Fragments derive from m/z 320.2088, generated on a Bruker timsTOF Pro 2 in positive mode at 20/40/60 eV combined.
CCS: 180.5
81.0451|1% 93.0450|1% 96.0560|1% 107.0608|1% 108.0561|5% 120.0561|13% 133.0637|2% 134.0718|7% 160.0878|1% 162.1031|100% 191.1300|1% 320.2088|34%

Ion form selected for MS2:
[M+H]+
Write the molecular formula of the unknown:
C16H25N5O2
Determine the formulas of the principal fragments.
162.1031 C9H12N3+, 134.0718 C7H8N3+, 120.0561 C6H6N3+
Name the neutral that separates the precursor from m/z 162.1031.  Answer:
C7H14N2O2
Which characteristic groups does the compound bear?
amide, secondary amine, pyrrolidine
Molecular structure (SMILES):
O=C(CNCC1CCCN1c1cccnn1)NC1CCOCC1
